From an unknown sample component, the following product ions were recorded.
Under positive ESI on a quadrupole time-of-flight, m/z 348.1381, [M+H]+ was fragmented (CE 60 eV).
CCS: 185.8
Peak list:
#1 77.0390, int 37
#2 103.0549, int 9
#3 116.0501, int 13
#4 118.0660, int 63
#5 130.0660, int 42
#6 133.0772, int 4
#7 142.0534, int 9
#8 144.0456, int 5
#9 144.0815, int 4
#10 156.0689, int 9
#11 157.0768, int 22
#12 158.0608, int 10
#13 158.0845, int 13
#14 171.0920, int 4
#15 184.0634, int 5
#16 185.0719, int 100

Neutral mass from [M+H]+: 348.1381 - 1.0073 = 347.1308 Da.
Of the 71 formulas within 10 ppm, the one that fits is C17H21N3O3S (+1.3 ppm, RDBE 9).
My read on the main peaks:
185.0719 C11H9N2O+, loss of C6H13NO2S
184.0634 C11H8N2O+, loss of C6H14NO2S
158.0845 C10H10N2+, loss of C7H12NO3S
157.0768 C10H9N2+, loss of C7H13NO3S
77.0390 C6H5+, loss of C11H17N3O3S; phenyl
The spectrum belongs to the C17H21N3O3S compound Cc1c(C(=O)N2CCS(=O)(=O)C(C)(C)C2)cnn1-c1ccccc1.
